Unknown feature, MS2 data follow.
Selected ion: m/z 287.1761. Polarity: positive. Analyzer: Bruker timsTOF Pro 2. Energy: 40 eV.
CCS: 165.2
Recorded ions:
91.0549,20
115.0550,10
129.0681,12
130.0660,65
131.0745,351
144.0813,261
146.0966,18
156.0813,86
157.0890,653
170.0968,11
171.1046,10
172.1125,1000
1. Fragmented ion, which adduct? [M+H]+
2. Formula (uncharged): C17H22N2O2
3. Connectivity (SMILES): CC(Cc1cn(C)c2ccccc12)NC(=O)C1CCOC1
4. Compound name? N-[1-(1-methyl-1H-indol-3-yl)propan-2-yl]oxolane-3-carboxamide
